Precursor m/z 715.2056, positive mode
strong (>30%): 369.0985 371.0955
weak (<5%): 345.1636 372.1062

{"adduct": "[2M+Na]+", "formula": "C18H19ClN2O3", "rdbe": "10", "instrument": "Bruker timsTOF Pro 2", "collision_energy": "20/40/60 eV combined", "ccs": "255.2"}
